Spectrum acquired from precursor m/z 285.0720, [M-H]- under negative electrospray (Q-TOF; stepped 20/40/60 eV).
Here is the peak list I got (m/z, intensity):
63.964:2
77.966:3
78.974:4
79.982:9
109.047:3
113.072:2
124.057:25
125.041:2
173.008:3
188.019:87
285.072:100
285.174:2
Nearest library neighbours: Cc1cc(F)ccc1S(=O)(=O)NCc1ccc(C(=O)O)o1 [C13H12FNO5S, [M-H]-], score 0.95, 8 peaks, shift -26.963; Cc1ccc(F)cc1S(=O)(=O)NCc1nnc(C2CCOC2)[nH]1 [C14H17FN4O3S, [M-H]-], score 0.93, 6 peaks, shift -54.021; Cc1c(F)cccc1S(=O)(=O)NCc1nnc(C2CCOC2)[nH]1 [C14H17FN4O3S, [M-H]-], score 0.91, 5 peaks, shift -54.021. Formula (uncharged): C12H15FN2O3S. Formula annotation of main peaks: 188.019 C7H7FNO2S-; 109.047 C7H6F-; 79.982 H2NO2S-; 78.974 HNO2S-. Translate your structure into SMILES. c1(S(=O)(=O)NC2CCC(=O)NC2)ccc(F)c(C)c1.
